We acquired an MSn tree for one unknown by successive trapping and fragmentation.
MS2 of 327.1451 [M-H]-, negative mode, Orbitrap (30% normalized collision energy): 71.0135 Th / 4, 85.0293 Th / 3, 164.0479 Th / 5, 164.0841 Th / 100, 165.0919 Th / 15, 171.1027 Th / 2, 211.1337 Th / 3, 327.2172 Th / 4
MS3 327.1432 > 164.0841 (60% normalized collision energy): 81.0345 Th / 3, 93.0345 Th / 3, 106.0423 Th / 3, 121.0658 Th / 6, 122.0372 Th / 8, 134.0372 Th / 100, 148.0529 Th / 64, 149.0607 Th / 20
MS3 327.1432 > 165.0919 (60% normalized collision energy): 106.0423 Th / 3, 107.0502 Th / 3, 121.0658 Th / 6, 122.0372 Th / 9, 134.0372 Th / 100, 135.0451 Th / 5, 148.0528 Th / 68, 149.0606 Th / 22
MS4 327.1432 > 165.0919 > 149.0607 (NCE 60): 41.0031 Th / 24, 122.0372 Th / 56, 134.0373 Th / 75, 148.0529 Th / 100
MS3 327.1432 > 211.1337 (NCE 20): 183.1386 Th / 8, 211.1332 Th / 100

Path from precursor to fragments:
C16H23O7- -(C6H11O5)-> C10H12O2-
C16H23O7- -(C6H10O5)-> C10H13O2- -(CH4)-> C9H9O2-
C16H23O7- -(C4H4O4)-> C12H19O3-
Deduce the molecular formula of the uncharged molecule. C16H24O7. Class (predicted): Carbohydrates and carbohydrate conjugates. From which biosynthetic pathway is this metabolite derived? Terpenoids / Monoterpenoids. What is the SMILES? c1(OC2OC(CO)C(O)C(O)C2O)cc(C(C)C)c(O)cc1C. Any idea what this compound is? Zataroside B. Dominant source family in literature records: Lamiaceae.
